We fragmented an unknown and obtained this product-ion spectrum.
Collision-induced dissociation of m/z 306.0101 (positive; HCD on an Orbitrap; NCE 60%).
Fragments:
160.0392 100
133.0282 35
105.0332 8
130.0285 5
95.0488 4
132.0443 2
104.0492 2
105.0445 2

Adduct [M+H]+ -> M = 306.0101 - 1.0073 = 305.0028 Da
Elemental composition C13H8ClN3O2S (+0.8 ppm, RDBE 11), picked from 33 formulas within 5 ppm.
Diagnostic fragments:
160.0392 C9H6NO2+, loss of C4H3ClN2S
133.0282 C8H5O2+, loss of C5H4ClN3S
130.0285 C8H4NO+, loss of C5H5ClN2OS
105.0332 C7H5O+, loss of C6H4ClN3OS; benzoyl
Suggested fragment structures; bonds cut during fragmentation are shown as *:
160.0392 *CN1C(=O)c2ccccc2C1=O
133.0282 *C(=O)c1ccccc1C(*)=O
Hence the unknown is O=C1c2ccccc2C(=O)N1CSc1ccc(Cl)nn1, corresponding to C13H8ClN3O2S.
